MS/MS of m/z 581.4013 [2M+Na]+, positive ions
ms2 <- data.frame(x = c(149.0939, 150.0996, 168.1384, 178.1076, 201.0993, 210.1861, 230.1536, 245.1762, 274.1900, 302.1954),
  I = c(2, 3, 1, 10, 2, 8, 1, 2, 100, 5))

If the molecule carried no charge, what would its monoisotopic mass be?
279.2059
So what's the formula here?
C14H25N5O
Precursor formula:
C28H50N10NaO2+
Major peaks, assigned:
302.1954 C14H25N5NaO+; 210.1861 C13H24NO+; 178.1076 C8H12N5+
Enter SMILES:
CC(C)N(CCc1nn[nH]n1)C(=O)C1C(C)(C)C1(C)C
MS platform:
Bruker timsTOF Pro 2
Collision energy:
60 eV
CCS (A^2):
243.6
